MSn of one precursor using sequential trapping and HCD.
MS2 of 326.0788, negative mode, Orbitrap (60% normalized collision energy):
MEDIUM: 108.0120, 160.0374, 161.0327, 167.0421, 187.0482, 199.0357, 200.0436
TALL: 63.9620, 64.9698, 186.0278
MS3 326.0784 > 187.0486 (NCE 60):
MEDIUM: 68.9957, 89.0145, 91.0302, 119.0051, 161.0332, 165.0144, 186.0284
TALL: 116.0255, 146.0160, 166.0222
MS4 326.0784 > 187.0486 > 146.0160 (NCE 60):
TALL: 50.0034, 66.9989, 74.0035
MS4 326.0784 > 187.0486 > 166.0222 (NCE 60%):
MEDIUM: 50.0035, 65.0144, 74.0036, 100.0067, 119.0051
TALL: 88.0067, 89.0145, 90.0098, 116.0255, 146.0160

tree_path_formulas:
C11H15F3N3O3S- -(C3H9NO3S)-> C8H6F3N2-
1. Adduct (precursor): [M-H]-
2. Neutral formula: C11H16F3N3O3S
3. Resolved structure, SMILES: CCNS(=O)(=O)c1ccc(C(F)(F)F)nc1NCCOC
